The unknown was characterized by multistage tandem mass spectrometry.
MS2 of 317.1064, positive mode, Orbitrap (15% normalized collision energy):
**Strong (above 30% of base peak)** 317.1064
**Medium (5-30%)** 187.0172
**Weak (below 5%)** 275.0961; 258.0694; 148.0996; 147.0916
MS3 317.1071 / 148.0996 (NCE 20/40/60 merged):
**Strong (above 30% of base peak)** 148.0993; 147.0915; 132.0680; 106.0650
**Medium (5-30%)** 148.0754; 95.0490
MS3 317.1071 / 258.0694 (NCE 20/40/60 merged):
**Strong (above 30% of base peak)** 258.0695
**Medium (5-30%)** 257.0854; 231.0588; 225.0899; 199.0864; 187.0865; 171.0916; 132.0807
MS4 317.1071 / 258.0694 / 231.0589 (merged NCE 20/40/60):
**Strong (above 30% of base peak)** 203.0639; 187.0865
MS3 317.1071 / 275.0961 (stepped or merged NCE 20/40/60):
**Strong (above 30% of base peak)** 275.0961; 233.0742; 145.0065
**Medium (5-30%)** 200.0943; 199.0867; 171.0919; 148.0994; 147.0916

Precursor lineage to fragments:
C15H17N4O2S+, minus C6H5N2O2S gives C9H12N2+
C15H17N4O2S+, minus C2H5NO gives C13H12N3OS+, minus CHN gives C12H11N2OS+
C15H17N4O2S+, minus C2H2O gives C13H15N4OS+
Q: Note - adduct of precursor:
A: [M+H]+
Q: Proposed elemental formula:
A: C15H16N4O2S
Q: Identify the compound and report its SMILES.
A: c1sc(NC(C)=O)nc1C(=O)Nc1ccc2c(c1)N(C)CC2
